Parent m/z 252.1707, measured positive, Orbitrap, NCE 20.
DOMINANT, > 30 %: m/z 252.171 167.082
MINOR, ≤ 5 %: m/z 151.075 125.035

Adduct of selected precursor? [M+H]+. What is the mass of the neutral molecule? 251.1634. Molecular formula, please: C13H21N3O2. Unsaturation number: 5. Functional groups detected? amide; tertiary amine; piperidine. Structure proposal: CC(CNC(=O)c1cocn1)CN1CCCCC1.
